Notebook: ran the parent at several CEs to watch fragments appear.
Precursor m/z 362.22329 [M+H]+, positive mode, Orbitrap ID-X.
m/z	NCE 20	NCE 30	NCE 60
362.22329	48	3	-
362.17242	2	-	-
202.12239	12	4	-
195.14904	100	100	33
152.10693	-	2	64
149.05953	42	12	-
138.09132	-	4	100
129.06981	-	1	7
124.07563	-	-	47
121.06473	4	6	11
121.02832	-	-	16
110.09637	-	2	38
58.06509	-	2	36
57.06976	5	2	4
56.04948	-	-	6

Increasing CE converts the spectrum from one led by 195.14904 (C11H19N2O+) to one led by 138.09132 (C8H12NO+).
FORMULA: C20H28FN3O2
SMILES: N1(C(C)C(=O)N(C)Cc2cccc(F)c2)CCC(N2CCCC2=O)CC1
